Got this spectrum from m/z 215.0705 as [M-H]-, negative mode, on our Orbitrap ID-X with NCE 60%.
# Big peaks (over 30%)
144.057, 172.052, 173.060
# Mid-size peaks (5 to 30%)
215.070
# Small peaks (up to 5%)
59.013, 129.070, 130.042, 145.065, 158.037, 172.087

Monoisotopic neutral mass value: 216.0786. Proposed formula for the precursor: C13H11O3-. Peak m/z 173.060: C11H9O2-. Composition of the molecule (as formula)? C13H12O3. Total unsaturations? 8. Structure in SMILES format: CC(=O)c1c(C)cc2cccc(O)c2c1O. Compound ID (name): Nepodin. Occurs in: Rumex japonicus, Stypandra glauca, Rumex nepalensis and 14 more.
